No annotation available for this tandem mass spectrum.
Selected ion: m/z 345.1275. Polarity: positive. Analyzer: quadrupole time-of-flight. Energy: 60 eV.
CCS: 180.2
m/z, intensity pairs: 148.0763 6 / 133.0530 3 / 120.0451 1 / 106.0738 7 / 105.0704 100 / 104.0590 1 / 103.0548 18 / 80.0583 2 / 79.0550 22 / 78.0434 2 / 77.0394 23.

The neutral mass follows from [M+H]+ as 345.1275 - 1.0073 = 344.1202 Da.
There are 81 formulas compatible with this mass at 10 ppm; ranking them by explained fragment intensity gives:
C15H21FN2O4S -1.1 ppm, 99%
C13H15F3N6O2 -1.8 ppm, 99%
C18H20N2O3S +2.2 ppm, 99%
C10H16N8O6 +2.7 ppm, 99%
Tie-break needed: C18H20N2O3S = C10H16N8O6 on fragment coverage. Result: C18H20N2O3S (+2.2 ppm, RDBE 10).
Breaking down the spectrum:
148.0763 C9H10NO+, loss of C9H11NO2S
133.0530 C8H7NO+, loss of C10H14NO2S
105.0704 C8H9+, loss of C10H12N2O3S
103.0548 C8H7+, loss of C10H14N2O3S
79.0550 C6H7+, loss of C12H14N2O3S
77.0394 C6H5+, loss of C12H16N2O3S; phenyl
Substructures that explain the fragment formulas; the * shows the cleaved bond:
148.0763 *C(C)c1nc2ccccc2o1
133.0530 *C(*)c1nc2ccccc2o1
105.0704 *Cc1cccc(C)c1
103.0548 *Cc1cccc(C)c1
Taken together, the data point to N-[2-(1,3-benzoxazol-2-yl)propyl]-1-(3-methylphenyl)methanesulfonamide (C18H20N2O3S; Cc1cccc(CS(=O)(=O)NCC(C)c2nc3ccccc3o2)c1).
